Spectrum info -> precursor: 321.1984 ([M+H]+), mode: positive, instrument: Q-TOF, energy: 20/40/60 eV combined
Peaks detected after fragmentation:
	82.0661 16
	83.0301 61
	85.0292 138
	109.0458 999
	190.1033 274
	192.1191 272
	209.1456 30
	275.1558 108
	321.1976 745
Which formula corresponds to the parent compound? C18H25FN2O2
Annotated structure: CCOC1CC1C(=O)NC1CCN(Cc2ccc(F)cc2)CC1
